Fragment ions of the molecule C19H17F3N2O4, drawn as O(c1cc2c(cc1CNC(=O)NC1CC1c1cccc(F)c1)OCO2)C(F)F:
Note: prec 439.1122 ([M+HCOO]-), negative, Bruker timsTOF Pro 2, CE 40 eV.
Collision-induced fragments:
-----
1) 242.027 [36] C10H6F2NO4-
2) 213.021 [4]
3) 212.016 [3]
4) 194.078 [2]
5) 192.030 [4] C9H6NO4-
6) 176.050 [2]
7) 167.058 [2]
8) 166.051 [100] C8H8NO3-
9) 164.035 [14] C8H6NO3-
10) 150.072 [6] C9H9FN-
11) 148.057 [3] C9H7FN-
12) 137.048 [7]
13) 136.015 [6]
14) 95.030 [2] C6H4F-
-----
Collision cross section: 199.4
